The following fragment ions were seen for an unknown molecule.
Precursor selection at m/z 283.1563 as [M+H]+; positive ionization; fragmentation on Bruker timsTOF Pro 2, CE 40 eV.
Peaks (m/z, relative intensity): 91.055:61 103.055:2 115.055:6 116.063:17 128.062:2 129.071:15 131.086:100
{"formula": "C16H18N4O", "smiles": "Cc1ccccc1C1(C(=O)N2CC(n3cncn3)C2)CC1"}
